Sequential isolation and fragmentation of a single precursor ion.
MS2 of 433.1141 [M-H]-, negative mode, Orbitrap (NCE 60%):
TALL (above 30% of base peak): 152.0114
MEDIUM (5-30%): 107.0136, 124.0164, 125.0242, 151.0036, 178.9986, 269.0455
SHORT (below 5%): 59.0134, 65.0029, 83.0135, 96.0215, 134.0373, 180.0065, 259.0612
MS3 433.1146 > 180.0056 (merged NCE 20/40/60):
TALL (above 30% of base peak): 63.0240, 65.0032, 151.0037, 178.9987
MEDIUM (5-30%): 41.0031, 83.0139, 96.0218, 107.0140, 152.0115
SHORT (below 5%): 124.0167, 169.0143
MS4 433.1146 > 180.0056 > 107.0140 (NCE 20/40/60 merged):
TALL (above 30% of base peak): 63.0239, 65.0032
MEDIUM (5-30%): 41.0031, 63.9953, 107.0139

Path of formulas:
C21H21O10- -(C13H17O5)-> C8H4O5- -(C2HO3)-> C6H3O2-
1. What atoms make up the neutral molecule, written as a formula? C21H22O10
2. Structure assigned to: Engeletin
3. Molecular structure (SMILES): CC1OC(OC2C(=O)c3c(O)cc(O)cc3OC2c2ccc(O)cc2)C(O)C(O)C1O
4. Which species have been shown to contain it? Vitis vinifera, Smilax glabra, Smilax china and others
